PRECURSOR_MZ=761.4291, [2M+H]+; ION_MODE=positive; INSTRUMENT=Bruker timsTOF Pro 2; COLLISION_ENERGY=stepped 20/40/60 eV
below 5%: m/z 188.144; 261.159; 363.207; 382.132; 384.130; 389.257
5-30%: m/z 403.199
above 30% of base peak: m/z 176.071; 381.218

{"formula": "C23H28N2O3", "fragments": "381.218 C23H29N2O3+; 188.144 C13H18N+; 176.071 C10H10NO2+", "smiles": "CC(=O)NCc1ccc(C(=O)N2CCCC(CO)(Cc3ccccc3)C2)cc1"}
